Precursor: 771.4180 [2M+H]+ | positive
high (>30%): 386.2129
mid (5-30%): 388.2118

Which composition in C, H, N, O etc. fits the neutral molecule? C19H27N7S. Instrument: Bruker timsTOF Pro 2. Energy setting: 20 eV. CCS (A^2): 285.4.
